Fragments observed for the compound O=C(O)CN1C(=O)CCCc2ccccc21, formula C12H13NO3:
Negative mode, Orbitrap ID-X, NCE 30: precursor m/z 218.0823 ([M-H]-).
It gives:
       mz rel. int.
-------------------
 218.0819      0.10
 174.0920      1.00
 172.0765      0.13
 160.0764      0.08
 156.0814      0.10
 146.0973      0.14
 145.0655      0.04
 144.0815      0.26
 144.0452      0.05
 130.0659      0.52
 118.0661      0.10
 116.0503      0.49
